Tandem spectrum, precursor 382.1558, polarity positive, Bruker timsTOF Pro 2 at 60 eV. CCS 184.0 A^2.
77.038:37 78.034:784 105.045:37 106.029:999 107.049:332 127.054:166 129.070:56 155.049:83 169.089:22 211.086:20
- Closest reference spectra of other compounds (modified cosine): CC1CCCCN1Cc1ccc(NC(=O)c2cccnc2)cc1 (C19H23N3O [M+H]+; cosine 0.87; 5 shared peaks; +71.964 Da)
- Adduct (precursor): [M+H]+
- What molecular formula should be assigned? C24H19N3O2
- Key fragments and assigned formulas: 127.054 C10H7+, 106.029 C6H4NO+, 78.034 C5H4N+
- For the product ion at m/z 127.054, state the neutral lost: C14H13N3O2
- Proposed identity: N-(4-{[(naphthalen-1-yl)formamido]methyl}phenyl)pyridine-4-carboxamide
- 2D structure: O=C(Nc1ccc(CNC(=O)c2cccc3ccccc23)cc1)c1ccncc1
